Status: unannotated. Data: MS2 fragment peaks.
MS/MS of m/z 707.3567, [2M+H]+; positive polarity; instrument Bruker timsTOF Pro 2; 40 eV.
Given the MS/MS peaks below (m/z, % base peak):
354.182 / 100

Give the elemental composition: C20H23N3O3
Identify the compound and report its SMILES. O=C(Nc1ccc(C(=O)N2CCCC2)cc1)c1noc2c1CCCCC2
